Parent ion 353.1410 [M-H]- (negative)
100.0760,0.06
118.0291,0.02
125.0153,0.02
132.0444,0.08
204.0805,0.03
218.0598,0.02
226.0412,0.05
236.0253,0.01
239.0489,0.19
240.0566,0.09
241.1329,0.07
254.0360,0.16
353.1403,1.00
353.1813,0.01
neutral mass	354.1499
candidate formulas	C12H19FN10S (-4.6 ppm), C21H23ClN2O (-4.6 ppm), C9H23ClN10OS (+4.9 ppm), C15H15FN10 (+5.0 ppm); 37 CHNOPSFCl formulas within 5 ppm
formula	C21H23ClN2O
fragments	241.1329 C15H17N2O-, 240.0566 C15H11ClN-, 100.0760 C5H10NO-
class	Organoheterocyclic compounds > Indoles and derivatives > Indoles
smiles	CC(C)CC(=O)NCC(c1ccccc1Cl)c1c[nH]c2ccccc12
instrument	Orbitrap ID-X
collision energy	20% (normalized)
